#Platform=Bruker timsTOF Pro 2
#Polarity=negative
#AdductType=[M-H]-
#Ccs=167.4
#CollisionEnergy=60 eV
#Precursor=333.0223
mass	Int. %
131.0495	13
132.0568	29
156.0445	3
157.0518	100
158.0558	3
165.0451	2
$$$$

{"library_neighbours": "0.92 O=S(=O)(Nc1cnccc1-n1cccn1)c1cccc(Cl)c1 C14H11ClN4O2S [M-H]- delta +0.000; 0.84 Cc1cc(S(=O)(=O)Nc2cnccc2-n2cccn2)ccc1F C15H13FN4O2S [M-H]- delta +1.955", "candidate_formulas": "C14H8ClF5N2 (-0.1 ppm), C14H11ClN4O2S (+1.4 ppm), C10H12FN4O4PS (-1.5 ppm), C13H8FN4O4P (+8.6 ppm); 116 CHNOPSFCl formulas within 10 ppm", "formula": "C14H11ClN4O2S", "precursor_ion": "C14H10ClN4O2S-", "smiles": "N(c1cnccc1-n1cccn1)S(=O)(=O)c1ccccc1Cl"}
